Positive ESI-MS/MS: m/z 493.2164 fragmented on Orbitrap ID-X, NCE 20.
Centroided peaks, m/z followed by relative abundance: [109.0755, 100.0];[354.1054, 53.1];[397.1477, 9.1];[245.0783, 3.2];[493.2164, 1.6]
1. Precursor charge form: [M+H]+
2. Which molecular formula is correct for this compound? C23H27F3N6O3
3. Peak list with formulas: 397.1477 C18H20F3N4O3+, 245.0783 C12H12F3O2+, 109.0755 C6H9N2+
4. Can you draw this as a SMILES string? COc1ccc(C2CC(C(F)(F)F)n3ncc(C(=O)N(C)Cc4cnn(C)c4C)c3N2)cc1OC
